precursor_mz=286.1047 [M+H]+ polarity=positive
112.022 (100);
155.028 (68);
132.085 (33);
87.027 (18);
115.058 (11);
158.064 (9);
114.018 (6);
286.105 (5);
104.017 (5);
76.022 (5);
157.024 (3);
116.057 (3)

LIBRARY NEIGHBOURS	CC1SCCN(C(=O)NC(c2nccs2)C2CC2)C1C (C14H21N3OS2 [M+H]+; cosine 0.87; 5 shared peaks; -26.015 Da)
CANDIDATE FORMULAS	C12H19N3OS2 (+1.6 ppm), C11H21ClFNO2S (+3.0 ppm), C10H21FNO3PS (+3.7 ppm), C13H20NO2PS (+7.7 ppm); 33 CHNOPSFCl formulas within 10 ppm
FORMULA	C12H19N3OS2
SMILES	c1cnc(C(C)NC(=O)N2CCSC(C)C2C)s1
NAME	2,3-dimethyl-N-[1-(1,3-thiazol-2-yl)ethyl]thiomorpholine-4-carboxamide
INSTRUMENT	Bruker timsTOF Pro 2
COLLISION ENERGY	stepped 20/40/60 eV
CCS	165.7
